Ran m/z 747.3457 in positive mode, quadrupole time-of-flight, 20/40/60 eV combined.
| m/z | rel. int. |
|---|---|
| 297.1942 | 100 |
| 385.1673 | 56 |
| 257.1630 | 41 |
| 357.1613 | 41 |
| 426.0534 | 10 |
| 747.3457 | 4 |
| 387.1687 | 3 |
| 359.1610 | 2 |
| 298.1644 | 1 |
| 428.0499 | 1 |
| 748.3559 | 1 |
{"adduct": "[2M+Na]+", "formula": "C18H26N4O2S", "precursor_ion": "C36H52N8NaO4S2+", "smiles": "Cc1nnsc1C(=O)N1CCCC1C(=O)N1CCCC1C1CCCC1"}
